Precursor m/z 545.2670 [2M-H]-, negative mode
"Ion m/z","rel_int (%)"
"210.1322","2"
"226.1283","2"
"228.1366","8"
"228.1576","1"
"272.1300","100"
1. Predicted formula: C16H19NO3
2. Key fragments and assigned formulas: 272.1300 C16H18NO3-
3. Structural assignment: Cc1ccccc1C(=O)N1CCC2(CC1)CC2C(=O)O
4. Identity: 6-(2-methylbenzoyl)-6-azaspiro[2.5]octane-1-carboxylic acid
5. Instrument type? Bruker timsTOF Pro 2
6. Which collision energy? 40 eV
7. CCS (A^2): 232.7
